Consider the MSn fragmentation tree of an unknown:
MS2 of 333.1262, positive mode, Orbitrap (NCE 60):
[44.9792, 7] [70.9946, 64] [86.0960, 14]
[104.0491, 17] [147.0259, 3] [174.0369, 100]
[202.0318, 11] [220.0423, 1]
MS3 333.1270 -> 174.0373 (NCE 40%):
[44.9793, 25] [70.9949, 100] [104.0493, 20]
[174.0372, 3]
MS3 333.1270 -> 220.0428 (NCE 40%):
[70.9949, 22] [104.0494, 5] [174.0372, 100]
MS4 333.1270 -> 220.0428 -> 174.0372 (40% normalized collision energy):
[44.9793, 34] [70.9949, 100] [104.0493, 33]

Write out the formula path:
C17H21N2O3S+ -(C7H13NO3)-> C10H8NS+
C17H21N2O3S+ -(C6H11NO)-> C11H10NO2S+ -(CH2O2)-> C10H8NS+
Adduct	[M+H]+
Formula	C17H20N2O3S
Smiles	CC(C)CC(NC(=O)Cc1csc(-c2ccccc2)n1)C(=O)O
